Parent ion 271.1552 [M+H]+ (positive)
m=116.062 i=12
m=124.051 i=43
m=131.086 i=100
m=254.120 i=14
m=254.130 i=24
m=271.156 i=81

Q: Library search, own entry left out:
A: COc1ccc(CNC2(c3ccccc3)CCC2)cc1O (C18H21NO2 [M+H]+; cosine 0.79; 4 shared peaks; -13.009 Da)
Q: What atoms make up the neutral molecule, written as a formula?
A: C15H18N4O
Q: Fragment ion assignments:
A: 254.130 C15H16N3O+, 254.120 C14H14N4O+, 131.086 C10H11+, 124.051 C5H6N3O+, 116.062 C9H8+
Q: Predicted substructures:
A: amide; benzene ring
Q: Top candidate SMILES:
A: O=C(CCc1nnc[nH]1)NC(c1ccccc1)C1CC1
Q: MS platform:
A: Bruker timsTOF Pro 2
Q: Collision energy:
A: 20 eV
Q: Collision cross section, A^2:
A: 159.3
